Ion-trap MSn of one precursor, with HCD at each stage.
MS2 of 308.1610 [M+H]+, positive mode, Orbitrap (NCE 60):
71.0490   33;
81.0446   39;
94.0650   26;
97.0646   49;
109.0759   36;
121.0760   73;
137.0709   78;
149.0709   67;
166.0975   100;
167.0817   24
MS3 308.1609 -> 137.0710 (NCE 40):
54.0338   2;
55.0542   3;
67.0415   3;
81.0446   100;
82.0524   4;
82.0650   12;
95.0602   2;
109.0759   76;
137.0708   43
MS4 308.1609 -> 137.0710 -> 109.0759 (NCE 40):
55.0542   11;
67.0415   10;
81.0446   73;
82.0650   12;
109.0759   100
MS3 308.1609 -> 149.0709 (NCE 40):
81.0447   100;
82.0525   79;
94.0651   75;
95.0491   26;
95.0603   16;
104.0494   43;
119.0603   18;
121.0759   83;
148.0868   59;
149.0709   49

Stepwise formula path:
C15H22N3O4+ -(C8H13NO3)-> C7H9N2O+ -(CO)-> C6H9N2+
C15H22N3O4+ -(C7H13NO3)-> C8H9N2O+
formula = C15H21N3O4
smiles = O=C(O)CC1(NC(=O)C2CCc3cncn3C2)CCCOC1
